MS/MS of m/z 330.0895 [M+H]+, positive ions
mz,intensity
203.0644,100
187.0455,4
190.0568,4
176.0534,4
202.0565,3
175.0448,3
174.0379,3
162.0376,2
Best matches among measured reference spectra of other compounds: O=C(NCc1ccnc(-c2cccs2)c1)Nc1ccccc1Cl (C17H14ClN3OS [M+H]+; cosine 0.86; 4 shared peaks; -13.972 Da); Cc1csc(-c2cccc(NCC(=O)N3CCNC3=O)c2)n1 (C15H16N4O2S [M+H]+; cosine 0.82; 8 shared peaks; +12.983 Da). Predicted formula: C14H14F3N3OS. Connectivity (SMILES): C(NC(=O)CNc1cccc(-c2nc(C)cs2)c1)C(F)(F)F. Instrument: Bruker timsTOF Pro 2. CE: 40 eV.
